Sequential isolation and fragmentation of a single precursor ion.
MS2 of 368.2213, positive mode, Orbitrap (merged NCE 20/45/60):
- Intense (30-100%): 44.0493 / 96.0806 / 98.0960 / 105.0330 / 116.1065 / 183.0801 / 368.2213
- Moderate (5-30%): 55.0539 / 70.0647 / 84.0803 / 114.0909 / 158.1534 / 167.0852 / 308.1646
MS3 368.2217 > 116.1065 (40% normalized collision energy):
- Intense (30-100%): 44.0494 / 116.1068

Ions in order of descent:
C23H30NO3+ -(C17H16O2)-> C6H14NO+
What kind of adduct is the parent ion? [M+H]+. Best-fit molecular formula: C23H29NO3. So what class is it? Diphenylmethanes. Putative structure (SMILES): C1CC(OC(=O)C(OCCC)(c2ccccc2)c2ccccc2)CCN1C. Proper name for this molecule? Propiverine.
